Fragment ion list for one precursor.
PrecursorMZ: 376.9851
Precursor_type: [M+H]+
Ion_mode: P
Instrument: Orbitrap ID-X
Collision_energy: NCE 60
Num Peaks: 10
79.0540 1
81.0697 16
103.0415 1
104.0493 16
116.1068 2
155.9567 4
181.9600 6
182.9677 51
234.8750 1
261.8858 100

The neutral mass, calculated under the [M+H]+ assumption, is 376.9851 - 1.0073 = 375.9778 Da.
The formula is C13H18Br2N2O (-2.0 ppm, RDBE 5).
Explained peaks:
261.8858 C7H6Br2N+, loss of C6H13NO
182.9677 C7H6BrN+, loss of C6H13BrNO
181.9600 C7H5BrN+, loss of C6H14BrNO
81.0697 C6H9+, loss of C7H10Br2N2O
Result: trans-4-[(2-amino-3,5-dibromophenyl)methylamino]cyclohexan-1-ol | C13H18Br2N2O | Nc1c(Br)cc(Br)cc1CNC1CCC(O)CC1
